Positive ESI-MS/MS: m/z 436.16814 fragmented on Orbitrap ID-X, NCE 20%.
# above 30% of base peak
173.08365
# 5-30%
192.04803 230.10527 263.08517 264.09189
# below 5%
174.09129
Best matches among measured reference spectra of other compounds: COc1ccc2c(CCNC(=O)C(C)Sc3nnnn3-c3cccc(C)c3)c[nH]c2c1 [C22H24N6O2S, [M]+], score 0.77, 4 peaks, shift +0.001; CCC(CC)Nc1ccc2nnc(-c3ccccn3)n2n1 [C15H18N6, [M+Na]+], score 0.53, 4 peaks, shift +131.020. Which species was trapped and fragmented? [M]+. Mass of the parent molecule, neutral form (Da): 436.1681. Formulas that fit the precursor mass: C12H33N6O5PS2 (-1.1 ppm), C22H24N6O2S (+1.2 ppm), C14H25F5N6O2S (+1.6 ppm); 100 CHNOPSFCl formulas within 5 ppm. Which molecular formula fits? C22H24N6O2S. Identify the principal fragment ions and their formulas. 264.09189 C11H14N5OS+; 263.08517 C13H15N2O2S+; 173.08365 C11H11NO+. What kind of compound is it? Organoheterocyclic compounds > Azoles > Tetrazoles. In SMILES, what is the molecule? c12cc(OC)ccc1c(CCNC(=O)CSc1nnnn1-c1ccccc1CC)c[nH]2.
